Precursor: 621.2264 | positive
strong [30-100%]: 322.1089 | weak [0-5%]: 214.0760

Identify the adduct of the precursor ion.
[2M+Na]+
Neutral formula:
C15H14FN5O
Index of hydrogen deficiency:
11
MS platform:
Bruker timsTOF Pro 2
Energy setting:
20/40/60 eV combined
CCS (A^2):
235.9
